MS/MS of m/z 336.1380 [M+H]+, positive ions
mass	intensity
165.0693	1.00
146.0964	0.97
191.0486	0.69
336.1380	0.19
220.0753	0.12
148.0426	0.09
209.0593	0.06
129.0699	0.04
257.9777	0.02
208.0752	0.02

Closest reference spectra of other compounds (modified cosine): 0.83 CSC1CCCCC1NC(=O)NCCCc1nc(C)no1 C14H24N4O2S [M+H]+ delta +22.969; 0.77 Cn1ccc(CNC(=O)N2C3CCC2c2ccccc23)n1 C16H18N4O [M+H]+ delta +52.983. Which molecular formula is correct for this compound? C16H21N3O3S. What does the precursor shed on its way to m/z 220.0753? C9H8. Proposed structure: NS(=O)(=O)CC1CCCN1C(=O)NC1C2Cc3ccccc3C21. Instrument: Orbitrap ID-X. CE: NCE 15%.
